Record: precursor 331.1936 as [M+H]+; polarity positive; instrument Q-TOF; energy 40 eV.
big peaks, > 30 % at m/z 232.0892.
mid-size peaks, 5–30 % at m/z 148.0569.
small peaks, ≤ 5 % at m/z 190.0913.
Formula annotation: C18H23FN4O
SMILES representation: Cc1nccn1-c1ccc(CNC(=O)N2CCCC(C)C2)cc1F
Proposed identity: N-{[3-fluoro-4-(2-methyl-1H-imidazol-1-yl)phenyl]methyl}-3-methylpiperidine-1-carboxamide
